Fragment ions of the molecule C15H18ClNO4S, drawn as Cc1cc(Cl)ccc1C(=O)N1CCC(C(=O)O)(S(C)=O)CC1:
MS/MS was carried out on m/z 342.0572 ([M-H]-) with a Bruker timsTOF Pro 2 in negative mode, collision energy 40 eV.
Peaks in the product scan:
low abundance (0-5%): 283.0445 | less abundant (5-30%): 198.0924 125.0160 145.0522 234.0696 194.0373 218.0373 232.0530 166.0057 236.0838 | abundant (30-100%): 168.0217 101.0066
